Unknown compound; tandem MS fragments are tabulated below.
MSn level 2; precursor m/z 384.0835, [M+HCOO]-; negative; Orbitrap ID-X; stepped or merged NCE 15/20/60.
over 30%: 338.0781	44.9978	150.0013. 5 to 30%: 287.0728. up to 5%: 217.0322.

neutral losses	CH2O2 (formic acid from the adduct) to 338.0781
formula	C15H15F2N3O2S
smiles	O=C(Nc1ccc(SC(F)F)cc1)c1cc2n(n1)CCCC2O
